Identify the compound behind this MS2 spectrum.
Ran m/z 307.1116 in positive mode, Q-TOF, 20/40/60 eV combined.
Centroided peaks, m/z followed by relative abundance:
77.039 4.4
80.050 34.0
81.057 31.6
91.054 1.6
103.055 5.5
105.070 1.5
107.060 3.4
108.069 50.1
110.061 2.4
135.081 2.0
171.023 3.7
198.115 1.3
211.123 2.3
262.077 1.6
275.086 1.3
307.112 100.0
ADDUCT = [M+H]+
FORMULA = C15H18N2O3S
GROUPS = methoxy; sulfonamide; benzene ring; pyridine
SMILES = COCCc1ccc(S(=O)(=O)Nc2ccnc(C)c2)cc1
NAME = 4-(2-methoxyethyl)-N-(2-methylpyridin-4-yl)benzene-1-sulfonamide
